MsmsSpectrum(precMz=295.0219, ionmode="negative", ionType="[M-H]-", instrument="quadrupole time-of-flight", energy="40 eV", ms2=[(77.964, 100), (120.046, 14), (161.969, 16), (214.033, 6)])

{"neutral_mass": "296.0289", "formula": "C12H12N2O3S2", "rdbe": "8", "groups": "amide, sulfonamide, benzene ring, thiophene", "smiles": "NS(=O)(=O)c1ccc(CNC(=O)c2ccccc2)s1"}
